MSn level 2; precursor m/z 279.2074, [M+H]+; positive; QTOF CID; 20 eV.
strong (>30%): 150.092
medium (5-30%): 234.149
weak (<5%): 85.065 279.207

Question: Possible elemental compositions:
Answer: C9H26N8S (0.0 ppm), C13H27FN2O3 (-1.6 ppm), C16H26N2O2 (+2.5 ppm), C9H23FN8O (+8.0 ppm), C13H30N2O2S (-9.6 ppm); 8 CHNOPSFCl formulas within 10 ppm
Question: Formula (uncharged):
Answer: C16H26N2O2
Question: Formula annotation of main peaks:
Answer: 234.149 C14H20NO2+; 150.092 C9H12NO+
Question: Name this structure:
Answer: N-[2-(dimethylamino)-2-(2-methoxyphenyl)ethyl]pentanamide
Question: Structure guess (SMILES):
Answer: O=C(CCCC)NCC(c1ccccc1OC)N(C)C
